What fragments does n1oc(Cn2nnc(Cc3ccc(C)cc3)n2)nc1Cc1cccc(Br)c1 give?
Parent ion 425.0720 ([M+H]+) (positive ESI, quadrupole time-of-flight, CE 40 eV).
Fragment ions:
77.0390 (3), 79.0549 (4), 103.0548 (2), 105.0702 (100), 132.0688 (8), 168.9651 (40)
